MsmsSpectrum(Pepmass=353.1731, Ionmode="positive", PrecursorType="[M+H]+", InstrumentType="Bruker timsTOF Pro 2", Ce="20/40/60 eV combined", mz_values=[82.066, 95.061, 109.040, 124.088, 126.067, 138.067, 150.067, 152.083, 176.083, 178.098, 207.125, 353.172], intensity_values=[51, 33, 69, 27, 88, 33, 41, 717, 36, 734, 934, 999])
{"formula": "C18H20N6O2", "smiles": "COc1ccnc(N2CCN(Cc3nc4ccccc4c(=O)[nH]3)CC2)n1"}
